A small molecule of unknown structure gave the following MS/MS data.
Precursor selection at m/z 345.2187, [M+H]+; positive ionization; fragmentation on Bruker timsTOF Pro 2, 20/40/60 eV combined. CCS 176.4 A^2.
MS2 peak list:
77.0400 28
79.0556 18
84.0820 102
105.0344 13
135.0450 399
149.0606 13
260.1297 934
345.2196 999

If [M+H]+ is correct, the neutral compound is 345.2187 - 1.0073 = 344.2114 Da.
Candidate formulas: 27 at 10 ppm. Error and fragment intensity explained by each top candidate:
C17H29FN2O4 +0.8 ppm, 100%
C10H29FN8O2S -1.2 ppm, 100%
C13H28N8OS +2.2 ppm, 100%
C20H28N2O3 +4.2 ppm, 100%
C17H30ClFN4 -8.4 ppm, 100%
Coverage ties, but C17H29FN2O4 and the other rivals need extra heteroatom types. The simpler C20H28N2O3 is right (+4.2 ppm; RDBE 8).
Major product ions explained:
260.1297 C15H18NO3+, loss of piperidine (C5H11N)
135.0450 C8H7O2+, loss of C12H22N2O
84.0820 C5H10N+, loss of C15H19NO3; tetrahydropyridinium (piperidine type)
Final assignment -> 3-(1,3-dioxaindan-4-yl)-1-{2-[(piperidin-1-yl)methyl]pyrrolidin-1-yl}propan-1-one, C20H28N2O3, O=C(CCc1cccc2c1OCO2)N1CCCC1CN1CCCCC1
